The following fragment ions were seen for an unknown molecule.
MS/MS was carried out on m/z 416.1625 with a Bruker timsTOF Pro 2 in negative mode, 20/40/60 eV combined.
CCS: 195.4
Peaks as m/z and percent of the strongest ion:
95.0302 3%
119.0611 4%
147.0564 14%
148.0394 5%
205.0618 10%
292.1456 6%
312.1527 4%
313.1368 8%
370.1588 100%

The [M+HCOO]- assignment implies a neutral mass of 416.1625 - 44.9982 = 371.1643 Da.
10 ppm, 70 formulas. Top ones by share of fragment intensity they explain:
C20H22FN3O3 -0.6 ppm, 100%
C16H21N9S +0.6 ppm, 100%
C15H23ClFN7O +1.7 ppm, 100%
C13H19F2N9O2 +3.6 ppm, 100%
Coverage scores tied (C20H22FN3O3, C16H21N9S); formula set to C20H22FN3O3 (-0.6 ppm, RDBE 11).
Observed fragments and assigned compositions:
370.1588 C20H21FN3O3-, loss of formic acid from the adduct (CH2O2)
313.1368 C18H18FN2O2-, loss of C3H5NO3
292.1456 C18H18N3O-, loss of C3H5FO4
205.0618 C10H9N2O3-, loss of C11H14FNO2
148.0394 C8H6NO2-, loss of C13H17FN2O3
147.0564 C8H7N2O-, loss of C13H16FNO4
119.0611 C7H7N2-, loss of C14H16FNO5
So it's NC(=O)COc1cccc(CNC(=O)N2CCCC2c2cccc(F)c2)c1, which fits C20H22FN3O3.
